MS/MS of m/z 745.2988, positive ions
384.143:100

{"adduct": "[2M+Na]+", "formula": "C20H19N5O2", "instrument": "Bruker timsTOF Pro 2", "collision_energy": "20 eV", "ccs": "258.8"}
